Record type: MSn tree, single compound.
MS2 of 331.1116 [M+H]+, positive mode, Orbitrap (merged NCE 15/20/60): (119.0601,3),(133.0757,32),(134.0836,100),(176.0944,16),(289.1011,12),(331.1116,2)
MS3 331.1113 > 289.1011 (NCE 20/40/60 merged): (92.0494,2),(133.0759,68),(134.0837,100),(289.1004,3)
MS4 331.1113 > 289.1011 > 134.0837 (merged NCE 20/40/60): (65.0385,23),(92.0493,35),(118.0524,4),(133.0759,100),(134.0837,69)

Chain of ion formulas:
C17H19N2O3S+ -(C2H2O)-> C15H17N2O2S+ -(C7H7O2S)-> C8H10N2+
Formula: C17H18N2O3S
Smiles: Cc1ccc(S(=O)(=O)N2CCN(C(C)=O)c3ccccc32)cc1
